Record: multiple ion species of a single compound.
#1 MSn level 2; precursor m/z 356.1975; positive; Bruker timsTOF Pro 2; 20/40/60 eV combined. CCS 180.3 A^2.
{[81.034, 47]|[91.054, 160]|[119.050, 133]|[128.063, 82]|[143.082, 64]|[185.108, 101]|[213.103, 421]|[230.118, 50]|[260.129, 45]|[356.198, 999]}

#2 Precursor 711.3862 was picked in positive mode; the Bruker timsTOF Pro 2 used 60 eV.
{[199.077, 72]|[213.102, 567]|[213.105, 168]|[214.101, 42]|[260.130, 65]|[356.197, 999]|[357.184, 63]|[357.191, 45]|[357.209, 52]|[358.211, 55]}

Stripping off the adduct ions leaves 355.1902 from 356.1975 as [M+H]+; 355.1895 from 711.3862 as [2M+H]+.
1. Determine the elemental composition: C20H25N3O3
2. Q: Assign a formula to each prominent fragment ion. from the [M+H]+ precursor, 230.118 C14H16NO2+, 213.103 C13H13N2O+, 185.108 C12H13N2+, 119.050 C8H7O+, 91.054 C7H7+
3. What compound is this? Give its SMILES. Cc1cc(C)n(Cc2cccc(C(=O)N3CCOCC34CCOC4)c2)n1
